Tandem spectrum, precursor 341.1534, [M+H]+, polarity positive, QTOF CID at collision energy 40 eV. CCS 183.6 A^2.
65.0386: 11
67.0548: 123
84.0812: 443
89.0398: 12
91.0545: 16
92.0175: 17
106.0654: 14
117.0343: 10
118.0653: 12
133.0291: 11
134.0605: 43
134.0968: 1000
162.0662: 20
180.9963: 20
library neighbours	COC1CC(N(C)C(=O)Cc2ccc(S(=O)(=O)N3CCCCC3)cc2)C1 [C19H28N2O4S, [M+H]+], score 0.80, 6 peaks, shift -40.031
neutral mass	340.1457
candidate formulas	C15H22FN4O2P (-0.9 ppm), C16H24N2O4S (+1.3 ppm), C14H27ClFN2O2P (-6.3 ppm), C14H23F3N2O2S (+8.5 ppm); 58 CHNOPSFCl formulas within 10 ppm
formula	C16H24N2O4S
groups	amide; methoxy; sulfonamide; benzene ring
smiles	COCC1CCC1NC(=O)Cc1ccc(S(=O)(=O)N(C)C)cc1
